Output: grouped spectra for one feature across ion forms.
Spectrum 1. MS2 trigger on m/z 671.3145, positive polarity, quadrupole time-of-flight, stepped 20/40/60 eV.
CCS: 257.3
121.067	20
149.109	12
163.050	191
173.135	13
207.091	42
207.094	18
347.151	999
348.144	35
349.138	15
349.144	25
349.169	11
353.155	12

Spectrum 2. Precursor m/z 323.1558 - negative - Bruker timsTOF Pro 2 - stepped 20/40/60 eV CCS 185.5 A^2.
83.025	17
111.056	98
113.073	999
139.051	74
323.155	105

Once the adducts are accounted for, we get 324.1626 from 671.3145 as [2M+Na]+, 324.1631 from 323.1558 as [M-H]-.
formula: C15H24N4O2S
fragments: from the [M-H]- precursor, 139.051 C6H7N2O2-, 113.073 C5H9N2O-, 111.056 C5H7N2O-
smiles: CC(NC(=O)NCC(=O)NC1CC1)c1nc(C(C)(C)C)cs1
name: 2-({[1-(4-tert-butyl-1,3-thiazol-2-yl)ethyl]carbamoyl}amino)-N-cyclopropylacetamide
